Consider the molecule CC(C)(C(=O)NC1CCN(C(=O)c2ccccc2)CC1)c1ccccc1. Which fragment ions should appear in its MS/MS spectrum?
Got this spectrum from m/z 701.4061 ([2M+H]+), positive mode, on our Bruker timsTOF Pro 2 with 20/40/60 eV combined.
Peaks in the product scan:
84.081 4 C5H10N+
119.086 18 C9H11+
188.107 18
205.136 9 C12H17N2O+
229.174 4 C15H21N2+
351.207 100
